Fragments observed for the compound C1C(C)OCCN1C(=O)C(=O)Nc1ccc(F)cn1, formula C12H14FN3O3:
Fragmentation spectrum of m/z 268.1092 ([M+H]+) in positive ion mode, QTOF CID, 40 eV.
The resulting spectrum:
{"peakList": [[70.029,3,"C3H4NO+"],[76.019,3],[84.081,2,"C5H10N+"],[96.025,60,"C5H3FN+"],[102.092,13,"C5H12NO+"],[139.031,100,"C6H4FN2O+"]]}
CCS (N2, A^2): 160.4
